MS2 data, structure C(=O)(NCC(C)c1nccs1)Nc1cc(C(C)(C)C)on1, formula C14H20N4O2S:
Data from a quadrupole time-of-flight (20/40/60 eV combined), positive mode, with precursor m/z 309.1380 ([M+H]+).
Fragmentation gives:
DOMINANT, >30%:
114.0378, 143.0643, 167.0821
INTERMEDIATE, 5-30%:
126.0379, 141.1029, 169.0436, 309.1389
MINOR, <5%:
98.0066, 99.0147
